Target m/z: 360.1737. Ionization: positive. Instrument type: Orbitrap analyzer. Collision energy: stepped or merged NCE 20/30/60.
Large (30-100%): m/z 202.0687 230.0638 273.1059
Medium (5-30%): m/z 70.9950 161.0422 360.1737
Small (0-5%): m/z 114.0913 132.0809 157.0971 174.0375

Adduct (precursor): [M+H]+. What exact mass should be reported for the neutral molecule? 359.1667. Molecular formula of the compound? C19H25N3O2S. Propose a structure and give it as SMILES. CCc1ccc(-c2nc(C)c(C(=O)NCCN3CCOCC3)s2)cc1.
